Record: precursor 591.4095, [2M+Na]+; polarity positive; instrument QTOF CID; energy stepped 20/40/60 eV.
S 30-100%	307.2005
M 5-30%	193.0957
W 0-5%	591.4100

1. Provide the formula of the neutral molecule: C15H28N2O3
2. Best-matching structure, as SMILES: CCCC(O)(CCC)CC(=O)N1CCCNC(=O)C1C
